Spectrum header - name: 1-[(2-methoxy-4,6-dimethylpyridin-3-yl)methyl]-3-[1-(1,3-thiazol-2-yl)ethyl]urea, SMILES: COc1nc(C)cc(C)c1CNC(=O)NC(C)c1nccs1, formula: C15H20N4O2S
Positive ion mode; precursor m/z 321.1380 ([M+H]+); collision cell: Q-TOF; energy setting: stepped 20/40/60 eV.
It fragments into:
ProductMz, Int., Annotation
107.0739, 108, C7H9N+
112.0224, 612, C5H6NS+
120.0816, 474, C8H10N+
122.0973, 132, C8H12N+
129.0490, 229, C5H9N2S+
138.0919, 82, C8H12NO+
150.0922, 999, C9H12NO+
193.0977, 143, C10H13N2O2+
